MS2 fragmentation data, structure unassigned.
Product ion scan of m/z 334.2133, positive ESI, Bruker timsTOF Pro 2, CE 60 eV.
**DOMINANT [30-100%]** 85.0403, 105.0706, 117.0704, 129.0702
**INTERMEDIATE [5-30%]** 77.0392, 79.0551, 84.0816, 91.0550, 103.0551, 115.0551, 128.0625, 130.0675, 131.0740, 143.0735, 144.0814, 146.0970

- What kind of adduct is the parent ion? [M+H]+
- What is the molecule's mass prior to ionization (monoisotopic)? 333.2052
- Determine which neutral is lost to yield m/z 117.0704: C9H19N3O3
- Indicative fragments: 91.0550 = benzyl/tropylium, 84.0816 = tetrahydropyridinium (piperidine type)
- What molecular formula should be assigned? C18H27N3O3
- In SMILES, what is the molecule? O=C(NCC1Cc2ccccc2CN1)N1CCC(OCCO)CC1
